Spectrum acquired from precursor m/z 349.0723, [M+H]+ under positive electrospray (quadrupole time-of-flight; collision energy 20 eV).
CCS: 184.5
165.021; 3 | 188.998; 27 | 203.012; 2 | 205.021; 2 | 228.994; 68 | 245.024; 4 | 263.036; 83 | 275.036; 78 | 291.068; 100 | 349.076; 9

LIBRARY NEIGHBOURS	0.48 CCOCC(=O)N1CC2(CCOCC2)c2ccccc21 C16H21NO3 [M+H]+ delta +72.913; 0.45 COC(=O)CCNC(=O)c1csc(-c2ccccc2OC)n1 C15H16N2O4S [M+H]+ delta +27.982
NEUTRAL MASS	348.0644
FORMULA	C14H18Cl2N2O4
FRAGMENTS	291.068 C12H17Cl2N2O2+; 275.036 C11H13Cl2N2O2+; 263.036 C10H13Cl2N2O2+; 245.024 C10H11Cl2N2O+; 228.994 C9H7Cl2N2O+; 188.998 C7H7Cl2N2+
GROUPS	amide; benzene ring; aryl chloride
SMILES	c1(NC(=O)COCC)c(Cl)cc(NC(=O)COCC)cc1Cl
